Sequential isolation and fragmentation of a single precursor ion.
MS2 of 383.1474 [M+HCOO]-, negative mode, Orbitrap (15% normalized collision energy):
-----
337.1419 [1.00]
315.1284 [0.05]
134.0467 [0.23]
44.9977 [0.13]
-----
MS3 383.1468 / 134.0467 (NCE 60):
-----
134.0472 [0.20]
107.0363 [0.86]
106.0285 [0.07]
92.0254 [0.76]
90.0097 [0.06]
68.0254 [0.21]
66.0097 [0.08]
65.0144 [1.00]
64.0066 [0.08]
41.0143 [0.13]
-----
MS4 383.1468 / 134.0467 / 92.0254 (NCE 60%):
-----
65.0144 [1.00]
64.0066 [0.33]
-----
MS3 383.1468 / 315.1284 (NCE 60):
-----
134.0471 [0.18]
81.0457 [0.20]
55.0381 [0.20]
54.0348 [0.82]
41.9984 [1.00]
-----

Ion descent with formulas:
C18H19N6O4-, minus C13H15NO4 gives C5H4N5-, minus CH2N2 gives C4H2N3-
formula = C17H18N6O2
smiles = c1cccc2c1CC(NC(=O)CCn1cnc3c(N)ncnc31)CO2
